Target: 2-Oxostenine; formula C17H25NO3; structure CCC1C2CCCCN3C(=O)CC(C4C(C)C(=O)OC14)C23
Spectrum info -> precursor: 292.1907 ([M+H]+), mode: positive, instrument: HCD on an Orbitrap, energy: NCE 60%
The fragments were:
292.1912|100.0 (C17H26NO3+)
70.0647|45.0 (C4H8N+)
119.0851|36.1 (C9H11+)
105.0695|28.6 (C8H9+)
107.0851|25.4 (C8H11+)
131.0852|25.0 (C10H11+)
133.1008|24.4 (C10H13+)
145.1009|24.2 (C11H13+)
93.0694|23.7 (C7H9+)
159.1163|20.9 (C12H15+)
91.0538|19.2 (C7H7+)
84.0804|18.7 (C5H10N+)
81.0695|16.9 (C6H9+)
67.0539|16.4 (C5H7+)
117.0695|15.7
55.0540|15.2 (C4H7+)
79.0538|13.1 (C6H7+)
204.1381|13.0 (C13H18NO+)
147.1167|11.2 (C11H15+)
95.0851|11.0 (C7H11+)
